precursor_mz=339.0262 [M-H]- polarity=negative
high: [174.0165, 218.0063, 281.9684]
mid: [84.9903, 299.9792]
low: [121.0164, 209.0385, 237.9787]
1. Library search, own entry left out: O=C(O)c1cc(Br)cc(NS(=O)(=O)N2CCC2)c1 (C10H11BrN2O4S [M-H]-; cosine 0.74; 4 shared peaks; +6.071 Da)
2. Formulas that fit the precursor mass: C16H8N2O7 (+1.0 ppm), C11H11F3N2O5S (-1.8 ppm), C12H15F2O5PS (-3.3 ppm); 68 CHNOPSFCl formulas within 5 ppm
3. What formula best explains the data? C11H11F3N2O5S
4. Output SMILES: C1CCN1S(=O)(=O)Nc1cc(C(=O)O)ccc1OC(F)(F)F
5. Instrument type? Orbitrap ID-X
6. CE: 30% (normalized)
